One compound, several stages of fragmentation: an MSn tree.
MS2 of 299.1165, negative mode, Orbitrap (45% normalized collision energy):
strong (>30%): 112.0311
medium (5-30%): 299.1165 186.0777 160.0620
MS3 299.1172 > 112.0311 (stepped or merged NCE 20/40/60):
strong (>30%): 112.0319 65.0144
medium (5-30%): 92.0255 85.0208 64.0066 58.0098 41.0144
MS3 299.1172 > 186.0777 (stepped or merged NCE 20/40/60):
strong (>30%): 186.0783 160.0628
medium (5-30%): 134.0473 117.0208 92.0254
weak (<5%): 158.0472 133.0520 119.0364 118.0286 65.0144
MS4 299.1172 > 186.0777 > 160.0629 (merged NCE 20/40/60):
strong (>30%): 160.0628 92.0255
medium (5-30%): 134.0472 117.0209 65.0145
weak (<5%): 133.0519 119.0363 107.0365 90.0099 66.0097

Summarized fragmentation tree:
C13H12FN8- -(C9H9N5)-> C4H3FN3-
C13H12FN8- -(C4H4FN3)-> C9H8N5- -(C2H2)-> C7H6N5-
1. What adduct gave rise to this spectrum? [M-H]-
2. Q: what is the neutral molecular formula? C13H13FN8
3. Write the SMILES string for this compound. Fc1cnc(N2CCN(c3ncnc4nc[nH]c34)CC2)nc1
